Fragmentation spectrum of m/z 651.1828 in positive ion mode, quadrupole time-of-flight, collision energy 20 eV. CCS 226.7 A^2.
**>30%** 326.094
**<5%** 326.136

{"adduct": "[2M+H]+", "formula": "C14H13F2N3O4", "fragments": "326.094 C14H14F2N3O4+"}
